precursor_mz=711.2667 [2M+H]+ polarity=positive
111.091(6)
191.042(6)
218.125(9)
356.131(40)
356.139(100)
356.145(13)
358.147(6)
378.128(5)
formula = C14H21N5O4S
fragments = 356.139 C14H22N5O4S+, 111.091 C6H11N2+
groups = sulfonamide; imidazole
smiles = Cc1noc(C2CCC(CNS(=O)(=O)c3cn(C(C)C)cn3)O2)n1
instrument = Bruker timsTOF Pro 2
collision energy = 40 eV
ccs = 246.0
